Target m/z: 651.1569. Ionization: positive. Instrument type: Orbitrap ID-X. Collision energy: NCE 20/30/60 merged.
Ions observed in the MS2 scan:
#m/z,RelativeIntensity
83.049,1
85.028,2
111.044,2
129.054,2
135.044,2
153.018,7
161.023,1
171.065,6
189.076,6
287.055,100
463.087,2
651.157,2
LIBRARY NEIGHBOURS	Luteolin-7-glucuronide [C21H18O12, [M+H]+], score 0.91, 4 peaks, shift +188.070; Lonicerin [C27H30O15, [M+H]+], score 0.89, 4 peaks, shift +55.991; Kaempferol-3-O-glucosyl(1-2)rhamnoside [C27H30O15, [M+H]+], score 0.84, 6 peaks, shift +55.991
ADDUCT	[M+H]+
FORMULA	C29H30O17
FRAGMENTS	287.055 C15H11O6+, 189.076 C8H13O5+, 171.065 C8H11O4+, 153.018 C7H5O4+
CLASS	Phenylpropanoids and polyketides > Flavonoids > Flavonoid glycosides
SMILES	CC(=O)OC1C(O)C(C)OC(OC2C(Oc3cc(O)c4c(=O)cc(-c5ccc(O)c(O)c5)oc4c3)OC(C(=O)O)C(O)C2O)C1O
